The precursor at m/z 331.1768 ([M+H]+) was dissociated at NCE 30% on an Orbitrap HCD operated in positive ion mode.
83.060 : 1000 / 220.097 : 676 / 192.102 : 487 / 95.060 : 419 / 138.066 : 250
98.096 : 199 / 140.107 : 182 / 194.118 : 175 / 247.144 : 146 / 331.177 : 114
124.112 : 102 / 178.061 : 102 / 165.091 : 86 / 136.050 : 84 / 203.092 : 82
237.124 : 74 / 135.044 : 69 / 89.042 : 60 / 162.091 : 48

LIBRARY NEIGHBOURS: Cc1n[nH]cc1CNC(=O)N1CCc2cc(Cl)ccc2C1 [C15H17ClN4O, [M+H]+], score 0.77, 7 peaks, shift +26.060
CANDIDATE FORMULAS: C17H22N4O3 (+1.0 ppm), C10H28ClN6O2P (-1.4 ppm), C14H23FN4O4 (-2.5 ppm), C14H26ClF3N2O (+2.9 ppm), C14H29ClF2N2S (-3.9 ppm); 20 CHNOPSFCl formulas within 5 ppm
FORMULA: C17H22N4O3
GROUPS: methoxy; urea; benzene ring; pyrazole
SMILES: COc1cc2c(cc1OC)CN(C(=O)NCc1cn[nH]c1C)CC2
